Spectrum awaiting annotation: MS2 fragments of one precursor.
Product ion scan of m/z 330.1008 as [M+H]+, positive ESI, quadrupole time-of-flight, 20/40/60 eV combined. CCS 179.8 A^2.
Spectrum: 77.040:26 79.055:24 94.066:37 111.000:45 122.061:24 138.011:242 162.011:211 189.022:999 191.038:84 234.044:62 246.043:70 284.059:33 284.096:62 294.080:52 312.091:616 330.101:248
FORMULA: C17H16ClN3O2
SMILES: O=C(c1ccnc(-c2ccc(Cl)cc2)n1)N1CC(O)C2(CC2)C1
NAME: 5-[2-(4-chlorophenyl)pyrimidine-4-carbonyl]-5-azaspiro[2.4]heptan-7-ol
